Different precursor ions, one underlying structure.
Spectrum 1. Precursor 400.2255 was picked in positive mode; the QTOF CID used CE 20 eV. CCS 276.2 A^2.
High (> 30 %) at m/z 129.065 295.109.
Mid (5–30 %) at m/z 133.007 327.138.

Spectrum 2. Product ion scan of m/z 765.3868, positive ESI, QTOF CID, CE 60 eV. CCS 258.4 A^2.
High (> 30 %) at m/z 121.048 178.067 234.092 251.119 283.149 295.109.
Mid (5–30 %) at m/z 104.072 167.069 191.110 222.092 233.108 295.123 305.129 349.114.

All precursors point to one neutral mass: 382.1917 from 400.2255 as [M+NH4]+; 382.1898 from 765.3868 as [2M+H]+.
Assigned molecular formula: C19H27FN2O5
Fragment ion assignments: from the [2M+H]+ precursor, 295.109 C14H16FN2O4+, 251.119 C13H16FN2O2+, 234.092 C13H13FNO2+, 233.108 C13H14FN2O+, 178.067 C10H9FNO+
Structure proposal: COC(C)(C(=O)NCC1(O)CN(C(=O)OC(C)(C)C)C1)c1ccccc1F
